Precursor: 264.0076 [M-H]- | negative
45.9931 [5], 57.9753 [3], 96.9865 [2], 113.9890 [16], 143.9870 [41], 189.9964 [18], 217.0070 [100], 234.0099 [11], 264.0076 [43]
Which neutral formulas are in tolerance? C9H9ClFNO5 (-1.7 ppm), C12H8ClNO4 (+2.6 ppm), C10H7N3O4S (-3.2 ppm), C11H8NO5P (+3.3 ppm), C9H10F2NO2PS (+4.1 ppm); 19 CHNOPSFCl formulas within 5 ppm
State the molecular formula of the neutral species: C10H7N3O4S
Losses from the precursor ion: NO (nitric oxide) to 234.0099
Predicted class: Benzene and substituted derivatives / Benzoic acids and derivatives
Structure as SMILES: O=C(Nc1ncc([N+](=O)[O-])s1)c1ccccc1O
Chemical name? Tizoxanide
MS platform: Orbitrap ID-X
CE: NCE 20%
